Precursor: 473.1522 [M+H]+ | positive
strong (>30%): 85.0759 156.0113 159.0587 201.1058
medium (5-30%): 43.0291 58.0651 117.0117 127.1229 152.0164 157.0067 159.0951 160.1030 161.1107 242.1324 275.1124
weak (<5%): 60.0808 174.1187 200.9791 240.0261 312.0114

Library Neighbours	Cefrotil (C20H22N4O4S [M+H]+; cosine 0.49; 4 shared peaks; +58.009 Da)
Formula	C19H28N4O6S2
Class	Organoheterocyclic compounds > Lactams > Beta lactams
Groups	carboxylic acid; ester; amide; lactam; thioether
Name	Cefathiamidine
Smiles	CC(=O)OCC1=C(C(=O)O)N2C(=O)C(NC(=O)CSC(=NC(C)C)NC(C)C)C2SC1
Instrument	Orbitrap ID-X
Collision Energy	30% (normalized)
